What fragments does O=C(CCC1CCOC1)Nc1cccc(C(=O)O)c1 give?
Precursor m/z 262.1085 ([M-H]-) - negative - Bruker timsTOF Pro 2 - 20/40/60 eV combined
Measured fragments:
above 30% of base peak: m/z 92.051,218.119,262.109
5-30%: m/z 81.071,125.061,142.088,188.108
Ion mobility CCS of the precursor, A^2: 166.7
